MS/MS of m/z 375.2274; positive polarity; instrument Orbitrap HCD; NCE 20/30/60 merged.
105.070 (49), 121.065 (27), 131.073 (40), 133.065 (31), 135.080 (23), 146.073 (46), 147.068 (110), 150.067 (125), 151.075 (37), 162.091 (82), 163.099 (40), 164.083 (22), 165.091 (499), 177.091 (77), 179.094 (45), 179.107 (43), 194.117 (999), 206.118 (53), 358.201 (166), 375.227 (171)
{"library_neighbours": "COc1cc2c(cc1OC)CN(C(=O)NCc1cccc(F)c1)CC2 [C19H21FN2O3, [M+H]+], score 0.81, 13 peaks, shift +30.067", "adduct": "[M+H]+", "candidate_formulas": "C17H34F3O3P (+1.0 ppm), C21H30N2O4 (-1.2 ppm), C12H29F3N8S (+3.5 ppm); 22 CHNOPSFCl formulas within 5 ppm", "formula": "C21H30N2O4", "fragments": "358.201 C21H28NO4+, 194.117 C11H16NO2+, 177.091 C11H13O2+, 165.091 C10H13O2+, 162.091 C10H12NO+, 150.067 C9H10O2+, 147.068 C9H9NO+, 105.070 C8H9+", "smiles": "COc1cc(CCN)c(Cc2cc(OC)c(OC)cc2CCN)cc1OC"}
